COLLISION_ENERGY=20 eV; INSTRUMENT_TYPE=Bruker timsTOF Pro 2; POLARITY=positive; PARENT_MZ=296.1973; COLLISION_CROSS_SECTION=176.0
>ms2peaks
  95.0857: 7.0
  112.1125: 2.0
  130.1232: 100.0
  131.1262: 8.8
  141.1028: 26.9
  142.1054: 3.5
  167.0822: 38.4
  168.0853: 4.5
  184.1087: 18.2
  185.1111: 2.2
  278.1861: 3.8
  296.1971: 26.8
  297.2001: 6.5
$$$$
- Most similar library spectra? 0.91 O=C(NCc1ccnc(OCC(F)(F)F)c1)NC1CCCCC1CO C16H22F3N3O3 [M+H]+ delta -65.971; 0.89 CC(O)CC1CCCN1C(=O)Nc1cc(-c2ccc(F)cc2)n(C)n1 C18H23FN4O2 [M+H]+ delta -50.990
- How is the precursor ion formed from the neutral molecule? [M+H]+
- Molecular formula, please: C15H25N3O3
- Precursor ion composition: C15H26N3O3+
- Formula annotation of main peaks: 184.1087 C8H14N3O2+, 167.0822 C8H11N2O2+, 141.1028 C7H13N2O+, 130.1232 C7H16NO+, 95.0857 C7H11+
- Substructures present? alcohol; urea
- Structure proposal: CC(C)(C)c1cc(NC(=O)NC2CCCCC2CO)no1
- What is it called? 3-(5-tert-butyl-1,2-oxazol-3-yl)-1-[2-(hydroxymethyl)cyclohexyl]urea
